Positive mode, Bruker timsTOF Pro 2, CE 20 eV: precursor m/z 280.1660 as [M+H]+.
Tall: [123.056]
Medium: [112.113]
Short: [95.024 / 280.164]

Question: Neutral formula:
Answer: C14H21N3O3
Question: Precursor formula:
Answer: C14H22N3O3+
Question: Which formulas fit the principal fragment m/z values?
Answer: 123.056 C6H7N2O+; 112.113 C7H14N+
Question: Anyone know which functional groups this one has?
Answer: carboxylic acid, amide, pyrazole
Question: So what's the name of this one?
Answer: 2-[N-cyclohexyl-1-(1-ethyl-1H-pyrazol-4-yl)formamido]acetic acid
Question: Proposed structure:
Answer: CCn1cc(C(=O)N(CC(=O)O)C2CCCCC2)cn1
